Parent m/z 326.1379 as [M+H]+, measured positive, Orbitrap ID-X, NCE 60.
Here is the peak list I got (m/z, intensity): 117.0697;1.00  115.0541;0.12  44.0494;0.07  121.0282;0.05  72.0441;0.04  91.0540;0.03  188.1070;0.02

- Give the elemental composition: C19H19NO4
- Substructure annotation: carboxylic acid; amide; benzene ring
- Annotated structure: O=C(O)c1ccc(OCCNC(=O)C2CCc3ccccc32)cc1
